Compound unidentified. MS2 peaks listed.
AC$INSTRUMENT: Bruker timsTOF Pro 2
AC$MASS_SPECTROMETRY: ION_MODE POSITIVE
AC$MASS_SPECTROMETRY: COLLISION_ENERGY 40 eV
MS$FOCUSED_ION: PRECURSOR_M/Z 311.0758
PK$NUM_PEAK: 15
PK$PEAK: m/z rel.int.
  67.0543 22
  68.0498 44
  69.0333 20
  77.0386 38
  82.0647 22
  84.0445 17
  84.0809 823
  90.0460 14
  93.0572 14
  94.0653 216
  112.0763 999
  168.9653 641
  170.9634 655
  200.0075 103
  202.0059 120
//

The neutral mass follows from [M+H]+ as 311.0758 - 1.0073 = 310.0685 Da.
The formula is C14H19BrN2O (+1.4 ppm, RDBE 6).
Peak-by-peak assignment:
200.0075 C8H11BrN+, loss of C6H9NO
168.9653 C7H6Br+, loss of C7H14N2O
112.0763 C6H10NO+, loss of C8H10BrN
94.0653 C6H8N+, loss of C8H12BrNO
84.0809 C5H10N+, loss of C9H10BrNO; tetrahydropyridinium (piperidine type)
Substructure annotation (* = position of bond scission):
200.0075 *N(C)Cc1ccccc1Br
168.9653 *Cc1ccccc1Br
112.0763 *C(=O)C1CCNCC1
84.0809 *C1CCNCC1
We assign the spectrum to N-[(2-bromophenyl)methyl]-N-methylpiperidine-4-carboxamide, formula C14H19BrN2O, SMILES CN(Cc1ccccc1Br)C(=O)C1CCNCC1.
